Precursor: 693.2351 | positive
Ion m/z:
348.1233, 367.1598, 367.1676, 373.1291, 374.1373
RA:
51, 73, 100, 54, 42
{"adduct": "[2M+H]+", "neutral_mass": "346.1129", "formula": "C18H16F2N2O3", "instrument": "Bruker timsTOF Pro 2", "collision_energy": "20 eV", "ccs": "249.2"}
